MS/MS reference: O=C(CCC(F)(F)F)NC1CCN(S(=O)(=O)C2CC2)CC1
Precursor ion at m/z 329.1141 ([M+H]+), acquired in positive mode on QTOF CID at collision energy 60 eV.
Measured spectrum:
m/z (Th)  int       assignment
-----------------------------
68.051    0.24      C4H6N+
82.029    0.24      C4H4NO+
82.065    0.70      C5H8N+
83.073    0.36      C5H9N+
84.082    1.00      C5H10N+
92.085    0.03
98.096    0.19      C6H12N+
105.000   0.43      C3H5O2S+
134.026   0.81
230.141   0.03
CCS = 162.6
